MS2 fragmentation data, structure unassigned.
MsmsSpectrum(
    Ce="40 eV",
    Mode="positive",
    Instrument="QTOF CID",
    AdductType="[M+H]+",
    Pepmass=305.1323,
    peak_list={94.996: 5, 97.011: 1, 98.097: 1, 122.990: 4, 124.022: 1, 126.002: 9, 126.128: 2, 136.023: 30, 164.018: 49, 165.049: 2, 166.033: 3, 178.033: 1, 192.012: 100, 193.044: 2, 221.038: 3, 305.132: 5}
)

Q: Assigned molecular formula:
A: C16H20N2O2S
Q: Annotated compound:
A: 4-[4-(3-tert-butylazetidine-1-carbonyl)furan-2-yl]-2-methyl-1,3-thiazole
Q: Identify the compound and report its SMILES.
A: O=C(c1coc(-c2csc(C)n2)c1)N1CC(C(C)(C)C)C1
